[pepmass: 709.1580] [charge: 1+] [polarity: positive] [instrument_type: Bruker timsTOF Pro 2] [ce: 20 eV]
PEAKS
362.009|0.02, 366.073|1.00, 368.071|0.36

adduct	[2M+Na]+
formula	C16H14ClN5O2
precursor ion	C32H28Cl2N10NaO4+
